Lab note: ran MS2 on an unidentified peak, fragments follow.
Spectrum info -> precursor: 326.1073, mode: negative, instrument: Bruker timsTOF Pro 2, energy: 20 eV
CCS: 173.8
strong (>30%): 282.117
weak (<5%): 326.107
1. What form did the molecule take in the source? [M-H]-
2. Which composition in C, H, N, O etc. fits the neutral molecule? C15H21NO5S
3. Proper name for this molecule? 2-[4-(2,4,6-trimethylbenzenesulfonyl)morpholin-3-yl]acetic acid
4. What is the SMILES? Cc1cc(C)c(S(=O)(=O)N2CCOCC2CC(=O)O)c(C)c1
